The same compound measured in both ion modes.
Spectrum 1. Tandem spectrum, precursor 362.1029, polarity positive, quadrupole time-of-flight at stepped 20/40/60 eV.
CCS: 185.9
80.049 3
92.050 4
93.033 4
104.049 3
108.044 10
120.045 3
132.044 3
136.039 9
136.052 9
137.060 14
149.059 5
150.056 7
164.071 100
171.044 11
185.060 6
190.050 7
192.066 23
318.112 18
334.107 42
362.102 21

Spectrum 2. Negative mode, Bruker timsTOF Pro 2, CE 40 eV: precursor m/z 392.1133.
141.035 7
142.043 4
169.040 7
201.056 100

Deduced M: 393.1218 from 362.1029 as [M+H-CH3OH]+, 393.1206 from 392.1133 as [M-H]-.
formula	C22H19NO6
fragments	from the [M+H-CH3OH]+ precursor, 334.107 C20H16NO4+; 318.112 C20H16NO3+; 192.066 C10H10NO3+; 164.071 C9H10NO2+; 137.060 C8H9O2+
smiles	COC(=O)c1ccc2ccccc2c1OCC(=O)Nc1ccc2c(c1)OCCO2
